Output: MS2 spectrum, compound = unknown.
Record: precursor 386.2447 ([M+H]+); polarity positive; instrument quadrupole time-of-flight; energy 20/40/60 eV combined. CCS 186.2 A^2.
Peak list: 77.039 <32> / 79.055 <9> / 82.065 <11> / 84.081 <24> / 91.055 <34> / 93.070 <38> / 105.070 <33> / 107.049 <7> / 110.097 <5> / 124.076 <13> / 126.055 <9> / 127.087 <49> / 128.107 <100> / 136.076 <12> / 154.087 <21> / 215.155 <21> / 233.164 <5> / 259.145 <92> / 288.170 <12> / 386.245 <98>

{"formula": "C22H31N3O3", "smiles": "O=C(CCc1ccccc1)N1CCC(NC(=O)N2CCC3(CCO3)CC2)CC1", "name": "N-[1-(3-phenylpropanoyl)piperidin-4-yl]-1-oxa-7-azaspiro[3.5]nonane-7-carboxamide"}
